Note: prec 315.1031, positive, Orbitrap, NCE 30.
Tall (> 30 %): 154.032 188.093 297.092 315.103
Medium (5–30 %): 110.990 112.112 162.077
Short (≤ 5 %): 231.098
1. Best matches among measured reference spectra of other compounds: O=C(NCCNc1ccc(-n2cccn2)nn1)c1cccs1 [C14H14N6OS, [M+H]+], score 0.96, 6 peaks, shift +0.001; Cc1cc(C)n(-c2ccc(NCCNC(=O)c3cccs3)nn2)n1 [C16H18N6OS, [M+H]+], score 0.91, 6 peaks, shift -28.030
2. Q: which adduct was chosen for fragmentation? [M+H]+
3. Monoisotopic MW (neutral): 314.0953
4. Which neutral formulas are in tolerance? C10H16F6O4 (+1.7 ppm), C15H20Cl2N2O (+1.8 ppm), C16H17F3OS (+1.9 ppm), C12H19N4O2PS (-2.6 ppm), C21H14O3 (+4.9 ppm); 29 CHNOPSFCl formulas within 5 ppm
5. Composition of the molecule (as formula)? C15H20Cl2N2O
6. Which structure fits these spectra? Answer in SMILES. CCN1CCCC1CNC(=O)Cc1c(Cl)cccc1Cl
